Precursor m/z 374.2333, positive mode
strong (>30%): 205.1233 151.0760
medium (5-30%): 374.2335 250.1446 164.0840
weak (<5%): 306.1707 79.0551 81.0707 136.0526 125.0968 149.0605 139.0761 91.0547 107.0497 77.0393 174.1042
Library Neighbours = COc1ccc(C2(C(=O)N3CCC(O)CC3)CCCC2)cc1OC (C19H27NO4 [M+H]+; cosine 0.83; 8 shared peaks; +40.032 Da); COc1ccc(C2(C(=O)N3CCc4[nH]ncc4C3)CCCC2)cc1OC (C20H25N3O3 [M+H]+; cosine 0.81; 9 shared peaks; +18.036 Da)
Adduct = [M+H]+
Neutral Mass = 373.2253
Formula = C22H31NO4
Precursor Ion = C22H32NO4+
Fragments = 306.1707 C17H24NO4+, 250.1446 C14H20NO3+, 205.1233 C13H17O2+, 164.0840 C10H12O2+, 151.0760 C9H11O2+
Rdbe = 8
Smiles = C1CC2(C1)CC(NC(=O)C1(c3ccc(OC)c(OC)c3)CCCC1)CCO2
Name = 1-(3,4-dimethoxyphenyl)-N-{5-oxaspiro[3.5]nonan-8-yl}cyclopentane-1-carboxamide
Instrument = Bruker timsTOF Pro 2
Collision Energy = stepped 20/40/60 eV
Ccs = 194.4
